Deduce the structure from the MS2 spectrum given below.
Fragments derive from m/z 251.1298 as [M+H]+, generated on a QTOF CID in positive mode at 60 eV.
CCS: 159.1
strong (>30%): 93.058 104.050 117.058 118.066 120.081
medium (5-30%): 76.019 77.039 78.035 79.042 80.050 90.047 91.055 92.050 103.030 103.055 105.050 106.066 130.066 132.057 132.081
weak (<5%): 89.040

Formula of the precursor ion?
C15H15N4+
Ion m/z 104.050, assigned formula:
C7H6N+
Composition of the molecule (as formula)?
C15H14N4
Calculate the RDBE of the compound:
11
Assigned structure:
N#Cc1cccnc1N1CCC(c2ccncc2)C1
